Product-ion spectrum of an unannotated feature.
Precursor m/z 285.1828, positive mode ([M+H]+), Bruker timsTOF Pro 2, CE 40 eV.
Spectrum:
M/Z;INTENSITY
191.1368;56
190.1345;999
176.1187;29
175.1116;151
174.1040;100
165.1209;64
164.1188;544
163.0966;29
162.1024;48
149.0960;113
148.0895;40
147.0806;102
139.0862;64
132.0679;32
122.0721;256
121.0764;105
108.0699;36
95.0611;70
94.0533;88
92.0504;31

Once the [M+H]+ adduct is accounted for, M = 285.1828 - 1.0073 = 284.1755 Da.
10 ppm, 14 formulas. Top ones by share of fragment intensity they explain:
C12H21FN6O -2.0 ppm, 92%
C15H20N6 +2.0 ppm, 95%
C14H24N2O4 +6.7 ppm, 84%
C12H24N6S -9.8 ppm, 92%
The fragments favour C15H20N6 (+2.0 ppm; RDBE 9).
Interpretation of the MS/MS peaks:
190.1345 C11H16N3+, loss of C4H5N3
175.1116 C10H13N3+, loss of C5H8N3
164.1188 C9H14N3+, loss of C6H7N3
149.0960 C8H11N3+, loss of C7H10N3
122.0721 C6H8N3+, loss of C9H13N3
It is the C15H20N6 compound drawn as c1(N2CCN(c3ccnnc3)CC2)nc(C)cc(CC)n1.
